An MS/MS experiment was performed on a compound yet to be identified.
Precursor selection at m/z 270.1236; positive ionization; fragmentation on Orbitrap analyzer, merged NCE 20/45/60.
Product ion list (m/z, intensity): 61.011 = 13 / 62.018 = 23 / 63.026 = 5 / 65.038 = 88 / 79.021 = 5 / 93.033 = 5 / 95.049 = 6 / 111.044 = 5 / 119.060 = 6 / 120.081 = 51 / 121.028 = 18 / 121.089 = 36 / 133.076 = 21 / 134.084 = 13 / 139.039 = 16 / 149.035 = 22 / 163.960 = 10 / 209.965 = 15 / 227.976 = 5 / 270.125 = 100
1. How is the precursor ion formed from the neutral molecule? [M+H]+
2. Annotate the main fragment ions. 149.035 C7H5N2O2+; 133.076 C8H9N2+; 121.089 C8H11N+; 121.028 C7H5O2+; 120.081 C8H10N+; 119.060 C7H7N2+; 95.049 C6H7O+; 93.033 C6H5O+
3. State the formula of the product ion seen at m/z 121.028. C7H5O2+
4. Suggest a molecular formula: C15H15N3O2
5. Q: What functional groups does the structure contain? carboxylic acid; aniline nitrogen; benzene ring
6. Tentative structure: CN(C)c1ccc(N=Nc2ccc(C(=O)O)cc2)cc1
